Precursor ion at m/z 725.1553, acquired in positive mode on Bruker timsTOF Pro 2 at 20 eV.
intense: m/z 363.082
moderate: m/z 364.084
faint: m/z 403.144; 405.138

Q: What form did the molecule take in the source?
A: [2M+H]+
Q: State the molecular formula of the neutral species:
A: C17H15FN2O4S
Q: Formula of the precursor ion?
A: C34H31F2N4O8S2+
